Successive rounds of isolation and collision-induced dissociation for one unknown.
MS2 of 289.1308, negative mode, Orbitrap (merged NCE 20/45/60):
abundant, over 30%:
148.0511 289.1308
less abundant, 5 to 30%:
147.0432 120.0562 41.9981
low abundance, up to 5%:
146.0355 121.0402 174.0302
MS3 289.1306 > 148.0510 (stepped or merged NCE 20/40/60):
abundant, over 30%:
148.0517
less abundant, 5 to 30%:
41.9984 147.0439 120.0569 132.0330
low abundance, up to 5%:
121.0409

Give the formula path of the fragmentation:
C14H17N4O3- -(C7H11NO2)-> C7H6N3O-
adduct: [M-H]-
formula: C14H18N4O3
smiles: O=C(CN1CCCC1CO)Nc1ccc2[nH]c(=O)[nH]c2c1
name: 2-[(2R)-2-(hydroxymethyl)pyrrolidin-1-yl]-N-(2-oxo-2,3-dihydro-1H-1,3-benzodiazol-5-yl)acetamide
